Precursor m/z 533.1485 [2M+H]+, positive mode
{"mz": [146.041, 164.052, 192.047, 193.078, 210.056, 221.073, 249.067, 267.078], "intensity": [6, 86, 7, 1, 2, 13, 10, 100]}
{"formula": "C12H11FN2O4", "precursor_ion": "C24H23F2N4O8+", "smiles": "c12ccc(F)cc1NC(=O)CC2C(=O)NCC(=O)O", "instrument": "Bruker timsTOF Pro 2", "collision_energy": "stepped 20/40/60 eV", "ccs": "197.7"}
